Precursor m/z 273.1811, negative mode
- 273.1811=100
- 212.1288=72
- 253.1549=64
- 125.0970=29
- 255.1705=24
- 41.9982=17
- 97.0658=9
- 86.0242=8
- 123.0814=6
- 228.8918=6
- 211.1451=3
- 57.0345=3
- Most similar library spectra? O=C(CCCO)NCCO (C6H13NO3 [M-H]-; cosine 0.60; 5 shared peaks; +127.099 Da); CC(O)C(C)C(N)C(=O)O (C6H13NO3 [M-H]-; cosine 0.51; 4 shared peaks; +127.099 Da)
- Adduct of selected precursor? [M-H]-
- Formula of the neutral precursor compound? C13H26N2O4
- Losses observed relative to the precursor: H2O (water) to 255.1705
- Chemotaxonomic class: Amines
- Library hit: Adelmidrol
- Write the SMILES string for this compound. N(CCO)C(=O)CCCCCCCC(=O)NCCO
- Instrument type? Orbitrap ID-X, MSn scans merged into one pseudo-MS2
- Collision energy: stepped or merged NCE 20/30/40/60
